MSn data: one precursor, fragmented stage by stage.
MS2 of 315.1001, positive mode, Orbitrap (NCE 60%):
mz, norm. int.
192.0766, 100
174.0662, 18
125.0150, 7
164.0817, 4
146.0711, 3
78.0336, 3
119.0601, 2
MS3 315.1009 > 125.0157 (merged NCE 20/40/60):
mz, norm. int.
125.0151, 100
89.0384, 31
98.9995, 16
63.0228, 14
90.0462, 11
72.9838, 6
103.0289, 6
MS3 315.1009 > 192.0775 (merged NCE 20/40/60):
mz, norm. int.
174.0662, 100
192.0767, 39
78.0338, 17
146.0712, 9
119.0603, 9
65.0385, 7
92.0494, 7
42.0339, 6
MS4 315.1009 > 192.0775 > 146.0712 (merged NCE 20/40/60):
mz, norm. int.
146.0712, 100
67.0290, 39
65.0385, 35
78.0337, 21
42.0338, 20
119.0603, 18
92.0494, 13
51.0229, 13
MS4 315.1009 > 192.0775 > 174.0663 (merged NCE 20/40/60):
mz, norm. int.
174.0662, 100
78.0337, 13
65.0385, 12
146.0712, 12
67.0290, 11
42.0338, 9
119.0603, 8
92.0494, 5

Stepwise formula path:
C16H16ClN4O+ -(C9H10N4O)-> C7H6Cl+
ADDUCT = [M+H]+
FORMULA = C16H15ClN4O
SMILES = Cc1cc(C)n2ncc(C(=O)NCc3ccc(Cl)cc3)c2n1
